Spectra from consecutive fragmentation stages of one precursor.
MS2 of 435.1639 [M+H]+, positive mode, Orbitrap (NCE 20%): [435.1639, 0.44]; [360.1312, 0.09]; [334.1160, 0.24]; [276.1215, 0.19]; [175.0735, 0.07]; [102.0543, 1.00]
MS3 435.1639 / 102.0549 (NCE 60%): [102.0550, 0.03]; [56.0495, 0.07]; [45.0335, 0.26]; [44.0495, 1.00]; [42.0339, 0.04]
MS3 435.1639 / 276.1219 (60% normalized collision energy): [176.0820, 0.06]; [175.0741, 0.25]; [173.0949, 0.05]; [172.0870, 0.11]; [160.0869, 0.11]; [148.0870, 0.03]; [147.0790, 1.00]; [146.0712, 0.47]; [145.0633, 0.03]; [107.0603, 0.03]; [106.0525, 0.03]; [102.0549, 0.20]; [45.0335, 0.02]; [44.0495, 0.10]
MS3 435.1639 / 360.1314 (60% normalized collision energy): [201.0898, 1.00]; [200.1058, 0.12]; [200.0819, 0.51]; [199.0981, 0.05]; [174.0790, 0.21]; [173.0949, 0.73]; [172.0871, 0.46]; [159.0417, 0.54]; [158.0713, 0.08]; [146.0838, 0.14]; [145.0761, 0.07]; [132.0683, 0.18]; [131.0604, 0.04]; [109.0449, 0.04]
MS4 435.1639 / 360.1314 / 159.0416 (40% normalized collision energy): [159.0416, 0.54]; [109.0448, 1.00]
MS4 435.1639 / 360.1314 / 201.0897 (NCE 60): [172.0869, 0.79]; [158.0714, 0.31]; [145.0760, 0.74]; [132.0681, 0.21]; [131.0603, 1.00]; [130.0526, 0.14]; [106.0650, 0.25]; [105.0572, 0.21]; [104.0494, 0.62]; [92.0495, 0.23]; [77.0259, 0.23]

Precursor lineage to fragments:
C21H22F3N4O3+, minus C17H14F3N3O gives C4H8NO2+
C21H22F3N4O3+, minus C2H5NO2 gives C19H17F3N3O+, minus C11H11N3O gives C8H6F3+
C21H22F3N4O3+, minus C2H5NO2 gives C19H17F3N3O+, minus C8H6F3 gives C11H11N3O+
FORMULA	C21H21F3N4O3
SMILES	Cc1nc2ccc(NCc3cccc(C(F)(F)F)c3)cc2n(CCNC(=O)CO)c1=O
